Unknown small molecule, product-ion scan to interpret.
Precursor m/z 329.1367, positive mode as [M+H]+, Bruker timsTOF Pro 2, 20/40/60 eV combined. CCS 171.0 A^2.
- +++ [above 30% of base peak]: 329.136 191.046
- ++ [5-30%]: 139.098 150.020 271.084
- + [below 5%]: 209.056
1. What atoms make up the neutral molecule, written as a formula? C15H16N6O3
2. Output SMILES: Cc1oc2ncn(C)c(=O)c2c1C(=O)Nc1nnc2n1CCCC2
